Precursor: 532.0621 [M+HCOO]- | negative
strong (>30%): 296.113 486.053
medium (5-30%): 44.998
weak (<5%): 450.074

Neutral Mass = 487.0637
Formula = C22H19Cl2N5O2S
Smiles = COc1ccc(C(=O)NCCc2nnc3ccc(SCc4ccc(Cl)cc4Cl)nn23)cc1
Instrument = Orbitrap ID-X
Collision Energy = NCE 20%
